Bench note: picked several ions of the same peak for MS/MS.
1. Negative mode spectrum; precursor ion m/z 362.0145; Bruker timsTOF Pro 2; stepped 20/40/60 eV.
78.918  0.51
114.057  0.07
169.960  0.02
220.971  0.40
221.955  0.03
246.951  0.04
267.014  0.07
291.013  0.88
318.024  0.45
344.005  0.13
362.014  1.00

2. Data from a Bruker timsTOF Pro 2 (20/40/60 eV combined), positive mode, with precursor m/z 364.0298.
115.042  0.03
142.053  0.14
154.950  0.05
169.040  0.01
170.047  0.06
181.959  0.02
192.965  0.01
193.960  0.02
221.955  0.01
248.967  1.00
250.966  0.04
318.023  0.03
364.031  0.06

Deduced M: 363.0218 from 362.0145 as [M-H]-, 363.0225 from 364.0298 as [M+H]+.
Composition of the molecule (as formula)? C15H14BrN3O3
Give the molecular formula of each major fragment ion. from the [M+H]+ precursor, 318.023 C14H13BrN3O+; 248.967 C10H6BrN2O+; 170.047 C10H6N2O+; 154.950 C6H4Br+; 142.053 C9H6N2+
Structure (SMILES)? O=C(O)C1CCCN1C(=O)c1cnn(-c2cccc(Br)c2)c1
